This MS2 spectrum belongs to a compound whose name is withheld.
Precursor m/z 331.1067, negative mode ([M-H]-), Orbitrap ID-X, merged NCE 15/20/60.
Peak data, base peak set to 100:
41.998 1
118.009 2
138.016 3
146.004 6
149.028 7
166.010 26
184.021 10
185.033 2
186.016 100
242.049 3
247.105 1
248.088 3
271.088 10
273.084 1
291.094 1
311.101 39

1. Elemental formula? C15H16F4N2O2
2. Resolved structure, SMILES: C1CCCC1(CNC(=O)C(F)(F)c1c(F)cccc1F)C(N)=O
